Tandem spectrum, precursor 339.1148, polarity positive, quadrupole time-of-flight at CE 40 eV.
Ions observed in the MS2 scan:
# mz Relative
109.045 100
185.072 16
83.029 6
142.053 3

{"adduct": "[M+H]+", "formula": "C19H15FN2O3", "fragments": "109.045 C7H6F+", "smiles": "Cc1cc(=O)c(C(=O)OCc2cccc(F)c2)nn1-c1ccccc1"}
